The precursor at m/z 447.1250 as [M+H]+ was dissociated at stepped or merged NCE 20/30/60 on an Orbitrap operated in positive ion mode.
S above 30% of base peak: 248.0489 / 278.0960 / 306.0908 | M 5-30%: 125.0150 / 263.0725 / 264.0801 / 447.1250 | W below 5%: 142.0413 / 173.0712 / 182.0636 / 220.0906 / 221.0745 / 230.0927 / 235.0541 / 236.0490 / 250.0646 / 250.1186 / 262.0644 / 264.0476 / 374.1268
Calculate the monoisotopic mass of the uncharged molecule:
446.1179
Ion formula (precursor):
C21H24ClN4O3S+
Product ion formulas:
306.0908 C14H16N3O3S+; 278.0960 C13H16N3O2S+; 264.0801 C12H14N3O2S+; 250.0646 C11H12N3O2S+; 248.0489 C11H10N3O2S+; 236.0490 C10H10N3O2S+; 220.0906 C11H14N3S+; 125.0150 C7H6Cl+
What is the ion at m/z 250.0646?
C11H12N3O2S+
How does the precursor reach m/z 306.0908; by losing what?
C7H8ClN
What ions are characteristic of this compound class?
125.0150 = chlorobenzyl
Formula:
C21H23ClN4O3S
Q: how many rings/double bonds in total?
12
Substructures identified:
amide, thioether, benzene ring, pyridine, pyrimidine, aryl chloride
2D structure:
CCCc1cnc2c(c1SCC(=O)NCc1ccccc1Cl)c(=O)n(C)c(=O)n2C
